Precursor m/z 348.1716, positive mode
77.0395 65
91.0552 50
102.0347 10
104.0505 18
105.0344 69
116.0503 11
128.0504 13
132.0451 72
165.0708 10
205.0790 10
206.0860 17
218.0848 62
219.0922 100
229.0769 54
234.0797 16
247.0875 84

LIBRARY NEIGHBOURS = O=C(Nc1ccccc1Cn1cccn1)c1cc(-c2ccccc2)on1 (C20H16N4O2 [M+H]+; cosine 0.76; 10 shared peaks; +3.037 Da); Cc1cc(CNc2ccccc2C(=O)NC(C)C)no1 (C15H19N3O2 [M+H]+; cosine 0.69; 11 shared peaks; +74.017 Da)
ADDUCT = [M+H]+
NEUTRAL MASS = 347.1634
CANDIDATE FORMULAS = C15H27Cl2N5 (-0.1 ppm), C21H21N3O2 (+2.7 ppm), C13H26ClN7S (-4.5 ppm), C11H25N9S2 (-9.0 ppm), C14H26N3O5P (+9.6 ppm); 51 CHNOPSFCl formulas within 10 ppm
FORMULA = C21H21N3O2
FRAGMENTS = 247.0875 C16H11N2O+, 229.0769 C16H9N2+, 219.0922 C15H11N2+, 218.0848 C15H10N2+, 132.0451 C8H6NO+, 105.0344 C7H5O+, 91.0552 C7H7+, 77.0395 C6H5+
DIAGNOSTIC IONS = 91.0552 = benzyl/tropylium; 77.0395 = phenyl
NAME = 5-phenyl-N-{2-[(pyrrolidin-1-yl)methyl]phenyl}-1,2-oxazole-3-carboxamide
SMILES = O=C(Nc1ccccc1CN1CCCC1)c1cc(-c2ccccc2)on1
INSTRUMENT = Bruker timsTOF Pro 2
COLLISION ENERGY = 60 eV
CCS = 187.9
